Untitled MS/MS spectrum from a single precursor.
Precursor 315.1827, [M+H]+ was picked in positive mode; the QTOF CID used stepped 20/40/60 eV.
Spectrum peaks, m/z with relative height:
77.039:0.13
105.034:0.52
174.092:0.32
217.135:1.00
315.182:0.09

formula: C17H22N4O2
smiles: CCc1nnc(CN2CCC(NC(=O)c3ccccc3)CC2)o1
